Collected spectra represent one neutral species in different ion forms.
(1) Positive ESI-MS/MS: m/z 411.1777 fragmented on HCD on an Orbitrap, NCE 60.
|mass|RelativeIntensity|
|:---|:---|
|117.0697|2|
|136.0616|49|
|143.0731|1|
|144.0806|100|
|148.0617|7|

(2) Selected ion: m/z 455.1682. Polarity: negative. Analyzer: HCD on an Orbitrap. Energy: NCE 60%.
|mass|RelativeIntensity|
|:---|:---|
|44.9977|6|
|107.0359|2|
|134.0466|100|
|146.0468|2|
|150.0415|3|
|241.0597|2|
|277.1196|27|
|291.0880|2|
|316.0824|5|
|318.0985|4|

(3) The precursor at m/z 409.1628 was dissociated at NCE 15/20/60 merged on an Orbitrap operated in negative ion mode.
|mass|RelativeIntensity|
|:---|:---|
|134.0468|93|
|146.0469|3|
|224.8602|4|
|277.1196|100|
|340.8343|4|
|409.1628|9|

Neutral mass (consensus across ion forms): 410.1704 from 411.1777 as [M+H]+; 410.1700 from 455.1682 as [M+HCOO]-; 410.1701 from 409.1628 as [M-H]-
Formula	C20H22N6O4
Fragments	from the [M+HCOO]- precursor, 134.0466 C5H4N5-
Smiles	OCC1OC(n2cnc3c(NCCc4c[nH]c5ccccc45)ncnc32)C(O)C1O
Name	A2AR-agonist-1
